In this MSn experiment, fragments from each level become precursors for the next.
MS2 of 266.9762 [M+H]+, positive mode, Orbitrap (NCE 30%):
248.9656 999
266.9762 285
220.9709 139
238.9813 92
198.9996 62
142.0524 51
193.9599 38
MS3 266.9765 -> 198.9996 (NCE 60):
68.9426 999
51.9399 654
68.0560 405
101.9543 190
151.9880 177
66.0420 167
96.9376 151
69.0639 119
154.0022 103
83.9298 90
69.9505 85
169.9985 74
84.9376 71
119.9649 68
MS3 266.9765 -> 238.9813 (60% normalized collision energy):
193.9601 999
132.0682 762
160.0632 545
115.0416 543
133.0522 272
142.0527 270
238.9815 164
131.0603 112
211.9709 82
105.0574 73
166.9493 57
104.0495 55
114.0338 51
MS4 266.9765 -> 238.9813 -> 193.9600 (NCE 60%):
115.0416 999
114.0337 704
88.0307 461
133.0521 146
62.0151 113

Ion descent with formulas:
C10H8BrN2O2+ -(CO)-> C9H8BrN2O+ -(CH3NO)-> C8H5BrN+
Question: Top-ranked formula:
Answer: C10H7BrN2O2
Question: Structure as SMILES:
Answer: c1cc(C(=O)O)cc(-n2cc(Br)cn2)c1
